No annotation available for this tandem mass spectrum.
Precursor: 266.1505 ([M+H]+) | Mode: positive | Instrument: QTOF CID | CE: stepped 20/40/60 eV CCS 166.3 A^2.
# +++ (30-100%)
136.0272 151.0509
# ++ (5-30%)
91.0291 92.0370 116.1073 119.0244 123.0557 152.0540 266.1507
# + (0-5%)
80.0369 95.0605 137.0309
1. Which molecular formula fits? C13H19N3O3
2. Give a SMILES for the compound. CCC1CN(C(=O)Nc2cccnc2OC)CCO1
